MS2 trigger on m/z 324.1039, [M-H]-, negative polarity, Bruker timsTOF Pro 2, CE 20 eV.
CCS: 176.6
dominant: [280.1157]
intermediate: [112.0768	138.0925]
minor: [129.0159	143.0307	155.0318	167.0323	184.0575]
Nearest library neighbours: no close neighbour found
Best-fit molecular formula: C16H17F2NO4
Write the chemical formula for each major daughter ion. 280.1157 C15H16F2NO2-; 184.0575 C9H8F2NO-; 155.0318 C8H5F2O-; 138.0925 C8H12NO-; 112.0768 C6H10NO-
What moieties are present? carboxylic acid, amide, benzene ring, aryl fluoride
Output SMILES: O=C(O)C1(C(=O)NC2COc3c(F)cc(F)cc3C2)CCCC1
